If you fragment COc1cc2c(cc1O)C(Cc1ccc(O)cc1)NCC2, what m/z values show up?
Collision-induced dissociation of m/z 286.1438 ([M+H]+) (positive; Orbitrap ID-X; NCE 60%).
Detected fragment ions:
ProductMz: 79.054; 91.054; 95.049; 107.049; 115.054; 131.049; 137.059; 143.049; 145.064; 160.052; 166.078; 175.075; 190.078; 191.085; 194.073; 209.096
RelativeIntensity: 2; 3; 2; 100; 12; 3; 4; 10; 3; 4; 2; 2; 2; 5; 6; 5
